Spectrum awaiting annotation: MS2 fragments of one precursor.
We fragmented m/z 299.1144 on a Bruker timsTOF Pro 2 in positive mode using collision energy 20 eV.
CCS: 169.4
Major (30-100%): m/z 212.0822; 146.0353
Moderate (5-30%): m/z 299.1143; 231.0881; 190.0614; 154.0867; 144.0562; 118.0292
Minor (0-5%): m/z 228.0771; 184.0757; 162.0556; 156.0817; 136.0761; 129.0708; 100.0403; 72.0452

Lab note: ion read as [M+H]+, so M = 299.1144 - 1.0073 = 298.1071 Da.
Within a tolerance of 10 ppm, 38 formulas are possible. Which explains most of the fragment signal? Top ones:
C15H14N4O3 +1.8 ppm, 100%
C13H19N2O4P -3.8 ppm, 99%
C11H18F3N2O2P +4.4 ppm, 89%
C9H15N8O2P +5.3 ppm, 100%
Tie-break: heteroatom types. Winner C15H14N4O3 (+1.8 ppm, RDBE 11); runner-up C9H15N8O2P needs more element kinds.
Assigned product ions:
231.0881 C11H11N4O2+, loss of C4H4O
190.0614 C9H8N3O2+, loss of C6H7NO
162.0556 C9H8NO2+, loss of C6H7N3O
154.0867 C8H12NO2+, loss of C7H3N3O
146.0353 C7H4N3O+, loss of C8H11NO2
136.0761 C8H10NO+, loss of C7H5N3O2
118.0292 C7H4NO+, loss of C8H11N3O2
Substructure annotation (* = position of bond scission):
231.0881 *C1CN(C(=O)c2ccc3[nH]nnc3c2)CCO1
154.0867 *N1CCOC(c2ccco2)C1
146.0353 *C(=O)c1ccc2[nH]nnc2c1
Identified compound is 5-[2-(furan-2-yl)morpholine-4-carbonyl]-1H-1,2,3-benzotriazole; C15H14N4O3; O=C(c1ccc2[nH]nnc2c1)N1CCOC(c2ccco2)C1
